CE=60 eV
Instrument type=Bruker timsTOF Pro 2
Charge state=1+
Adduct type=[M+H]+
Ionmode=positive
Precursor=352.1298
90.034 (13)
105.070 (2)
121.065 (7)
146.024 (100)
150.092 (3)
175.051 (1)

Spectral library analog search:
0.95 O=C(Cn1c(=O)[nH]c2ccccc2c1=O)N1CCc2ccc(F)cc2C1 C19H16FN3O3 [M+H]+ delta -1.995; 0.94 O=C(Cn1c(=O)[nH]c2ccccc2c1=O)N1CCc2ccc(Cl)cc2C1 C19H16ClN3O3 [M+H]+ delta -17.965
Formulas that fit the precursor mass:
C19H17N3O4 (+1.8 ppm), C11H21F4N3O3S (-4.1 ppm), C11H22ClN7O2S (-5.4 ppm), C11H22Cl2F3N5 (+5.9 ppm); 77 CHNOPSFCl formulas within 10 ppm
So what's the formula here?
C19H17N3O4
Main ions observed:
146.024 C8H4NO2+; 121.065 C8H9O+; 90.034 C6H4N+
Top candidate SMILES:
O=C(Cn1c(=O)[nH]c2ccccc2c1=O)N1CCc2ccc(O)cc2C1
Compound:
3-[2-(7-hydroxy-1,2,3,4-tetrahydroisoquinolin-2-yl)-2-oxoethyl]-1,2,3,4-tetrahydroquinazoline-2,4-dione
